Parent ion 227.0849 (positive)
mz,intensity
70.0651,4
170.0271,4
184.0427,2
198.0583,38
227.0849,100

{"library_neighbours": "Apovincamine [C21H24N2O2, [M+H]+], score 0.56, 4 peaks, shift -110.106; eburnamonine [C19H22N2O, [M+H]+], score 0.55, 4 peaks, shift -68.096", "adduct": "[M+H]+", "formula": "C10H14N2O2S", "rdbe": "5", "groups": "carboxylic acid; secondary amine; piperidine; thiazole", "smiles": "Cc1nc(C2CCCNC2)sc1C(=O)O", "instrument": "Orbitrap ID-X", "collision_energy": "NCE 20%"}
